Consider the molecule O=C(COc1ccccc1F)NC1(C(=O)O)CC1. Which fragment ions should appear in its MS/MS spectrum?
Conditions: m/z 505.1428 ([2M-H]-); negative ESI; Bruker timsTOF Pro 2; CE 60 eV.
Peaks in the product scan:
111.025 (100, C6H4FO-), 112.041 (14), 140.036 (13), 110.024 (8, C5H4NO2-), 100.041 (8, C4H6NO2-), 148.042 (3)
